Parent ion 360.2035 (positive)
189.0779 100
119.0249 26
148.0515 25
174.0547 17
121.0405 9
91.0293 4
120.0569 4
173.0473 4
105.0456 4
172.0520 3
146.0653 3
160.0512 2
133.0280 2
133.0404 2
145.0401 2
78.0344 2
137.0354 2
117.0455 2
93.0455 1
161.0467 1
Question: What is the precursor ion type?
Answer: [M+H]+
Question: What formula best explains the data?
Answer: C18H25N5O3
Question: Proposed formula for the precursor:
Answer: C18H26N5O3+
Question: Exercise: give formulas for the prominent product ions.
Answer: 189.0779 C9H9N4O+; 173.0473 C8H5N4O+; 121.0405 C6H5N2O+
Question: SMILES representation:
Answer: Cc1nn(C)c2ncc(NC(=O)N3CC(C)OC4(CCOCC4)C3)cc12
Question: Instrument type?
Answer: Bruker timsTOF Pro 2
Question: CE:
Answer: 60 eV
Question: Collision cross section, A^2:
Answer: 196.7
